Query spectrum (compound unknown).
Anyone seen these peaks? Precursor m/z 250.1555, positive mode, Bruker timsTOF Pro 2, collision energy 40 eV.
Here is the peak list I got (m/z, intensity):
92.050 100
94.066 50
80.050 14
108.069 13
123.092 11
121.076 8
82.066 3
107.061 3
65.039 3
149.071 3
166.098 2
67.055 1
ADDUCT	[M+H]+
FORMULA	C13H19N3O2
SMILES	CN(Cc1cccnc1)C(=O)NC1CCOCC1
